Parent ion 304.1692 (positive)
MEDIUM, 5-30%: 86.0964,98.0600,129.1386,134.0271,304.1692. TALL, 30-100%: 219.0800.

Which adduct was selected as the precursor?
[M+H]+
Calculate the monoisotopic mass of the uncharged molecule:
303.1617
From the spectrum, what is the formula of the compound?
C13H25N3O3S
Fragment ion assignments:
219.0800 C8H15N2O3S+; 134.0271 C4H8NO2S+; 98.0600 C5H8NO+
Structural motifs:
amide; tertiary amine; sulfonamide; piperazine
Suggested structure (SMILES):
CN1CCN(C(=O)CCN2CCCS2(=O)=O)C(C)(C)C1
Which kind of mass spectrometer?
Orbitrap ID-X
Energy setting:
30% (normalized)
